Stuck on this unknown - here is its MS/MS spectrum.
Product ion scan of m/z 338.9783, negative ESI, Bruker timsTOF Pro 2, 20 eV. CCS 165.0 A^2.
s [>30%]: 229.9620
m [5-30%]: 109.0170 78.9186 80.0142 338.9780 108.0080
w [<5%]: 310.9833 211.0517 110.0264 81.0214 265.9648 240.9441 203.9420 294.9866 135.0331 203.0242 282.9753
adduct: [M-H]-
precursor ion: C13H9BrFN2O3-
fragments: 310.9833 C12H9BrFN2O2-, 229.9620 C8H6BrFNO-, 109.0170 C5H3NO2-, 108.0080 C5H2NO2-, 80.0142 C4H2NO-, 78.9186 Br-
formula: C13H10BrFN2O3
rdbe: 9
smiles: O=C(Cc1ccon1)N1CCOc2cc(F)c(Br)cc21
